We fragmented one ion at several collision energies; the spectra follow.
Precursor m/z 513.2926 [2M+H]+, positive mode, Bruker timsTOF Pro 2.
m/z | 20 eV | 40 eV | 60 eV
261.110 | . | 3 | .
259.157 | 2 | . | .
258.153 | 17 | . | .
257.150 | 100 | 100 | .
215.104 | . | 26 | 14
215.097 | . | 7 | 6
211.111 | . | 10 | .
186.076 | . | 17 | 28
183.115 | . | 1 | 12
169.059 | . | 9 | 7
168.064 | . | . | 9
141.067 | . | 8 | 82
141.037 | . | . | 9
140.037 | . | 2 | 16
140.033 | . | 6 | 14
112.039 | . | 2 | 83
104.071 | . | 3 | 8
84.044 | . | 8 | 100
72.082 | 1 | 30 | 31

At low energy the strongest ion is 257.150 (C12H21N2O4+), but at high energy 84.044 (C4H6NO+) outgrows it.
fragments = 257.150 C12H21N2O4+; 215.104 C9H15N2O4+; 186.076 C8H12NO4+; 141.067 C6H9N2O2+; 112.039 C5H6NO2+; 84.044 C4H6NO+; 72.082 C4H10N+
formula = C12H20N2O4
name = ethyl 2-{[5-oxo-1-(propan-2-yl)pyrrolidin-3-yl]formamido}acetate
smiles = C1(C(=O)NCC(=O)OCC)CC(=O)N(C(C)C)C1
